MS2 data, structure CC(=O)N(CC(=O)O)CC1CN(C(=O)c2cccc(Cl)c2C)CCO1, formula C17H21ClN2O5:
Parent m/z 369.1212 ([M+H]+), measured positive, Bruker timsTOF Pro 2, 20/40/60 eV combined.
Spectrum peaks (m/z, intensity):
89.039:4[C7H5+] 114.055:4[C5H8NO2+] 125.016:53[C7H6Cl+] 153.011:100[C8H6ClO+] 171.114:4[C8H15N2O2+] 199.108:6[C9H15N2O3+] 238.063:3[C12H13ClNO2+] 252.079:4[C13H15ClNO2+] 281.106:12[C14H18ClN2O2+] 327.111:56[C15H20ClN2O4+] 351.111:5[C17H20ClN2O4+] 369.121:25[C17H22ClN2O5+]
